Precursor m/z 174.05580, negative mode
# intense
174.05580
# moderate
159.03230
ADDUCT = [M-H]-
FORMULA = C10H9NO2
FRAGMENTS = 159.03230 C9H5NO2-
NP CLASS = Alkaloids; Tryptophan alkaloids
NAME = Methyl indole-3-carboxylate
SMILES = COC(=O)c1c[nH]c2ccccc12
INSTRUMENT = Orbitrap ID-X
COLLISION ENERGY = 20% (normalized)
